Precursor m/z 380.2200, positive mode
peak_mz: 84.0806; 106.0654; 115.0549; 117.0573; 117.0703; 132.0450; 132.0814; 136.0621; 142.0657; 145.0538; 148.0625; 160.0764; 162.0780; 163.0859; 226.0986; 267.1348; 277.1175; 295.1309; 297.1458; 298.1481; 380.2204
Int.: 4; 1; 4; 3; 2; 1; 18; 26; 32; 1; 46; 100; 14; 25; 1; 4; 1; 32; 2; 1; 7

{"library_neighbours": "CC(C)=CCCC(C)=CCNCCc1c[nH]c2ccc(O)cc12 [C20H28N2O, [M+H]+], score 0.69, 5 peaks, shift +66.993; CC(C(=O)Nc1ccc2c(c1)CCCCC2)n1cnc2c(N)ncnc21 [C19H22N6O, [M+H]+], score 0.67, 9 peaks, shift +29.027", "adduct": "[M+H]+", "candidate_formulas": "C18H34ClNO5 (+0.5 ppm), C20H25N7O (+1.8 ppm), C22H31F2NS (-4.8 ppm), C16H31ClFN5O2 (-6.1 ppm), C17H29N7OS (-7.1 ppm); 43 CHNOPSFCl formulas within 10 ppm", "formula": "C20H25N7O", "fragments": "295.1309 C15H15N6O+, 163.0859 C9H11N2O+, 162.0780 C7H8N5+, 160.0764 C10H10NO+, 148.0625 C6H6N5+, 142.0657 C10H8N+, 136.0621 C5H6N5+, 132.0814 C9H10N+", "neutral_losses": "C5H11N (piperidine) to 295.1309", "diagnostic_ions": "136.0621 = protonated adenine; 84.0806 = tetrahydropyridinium (piperidine type)", "smiles": "n1cnc(N)c2ncn(C(C)C(=O)Nc3cccc(CN4CCCCC4)c3)c12", "instrument": "Bruker timsTOF Pro 2", "collision_energy": "40 eV", "ccs": "198.6"}
